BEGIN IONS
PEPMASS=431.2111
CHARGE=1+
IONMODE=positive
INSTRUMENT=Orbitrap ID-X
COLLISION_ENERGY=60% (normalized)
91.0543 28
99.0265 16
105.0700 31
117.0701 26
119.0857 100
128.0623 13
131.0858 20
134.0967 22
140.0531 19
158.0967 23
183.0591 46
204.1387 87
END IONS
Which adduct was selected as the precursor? [M+H]+. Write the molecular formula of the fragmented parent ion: C22H31N4O3S+. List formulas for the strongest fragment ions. 204.1387 C13H18NO+; 183.0591 C8H11N2OS+; 158.0967 C11H12N+; 134.0967 C9H12N+; 119.0857 C9H11+; 117.0701 C9H9+; 105.0700 C8H9+; 91.0543 C7H7+. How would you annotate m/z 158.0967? C11H12N+. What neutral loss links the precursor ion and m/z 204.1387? C9H13N3O2S. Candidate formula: C22H30N4O3S. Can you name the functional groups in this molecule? amide; tertiary amine; benzene ring; morpholine; thiazole. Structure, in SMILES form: Cc1ccc(C(CN2CCOCC2)NC(=O)C(=O)NCCc2sc(C)nc2C)cc1.
